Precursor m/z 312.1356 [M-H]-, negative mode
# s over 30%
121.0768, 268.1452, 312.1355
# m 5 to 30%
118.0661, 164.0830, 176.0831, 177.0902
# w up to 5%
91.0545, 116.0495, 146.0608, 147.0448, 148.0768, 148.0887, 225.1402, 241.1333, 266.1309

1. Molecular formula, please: C17H19N3O3
2. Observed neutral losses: CO2 (carbon dioxide) to 268.1452
3. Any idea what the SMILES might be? CCc1nnc(C)cc1C(=O)NC(Cc1ccccc1)C(=O)O
4. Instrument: Bruker timsTOF Pro 2
5. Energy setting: stepped 20/40/60 eV
6. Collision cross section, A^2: 186.7
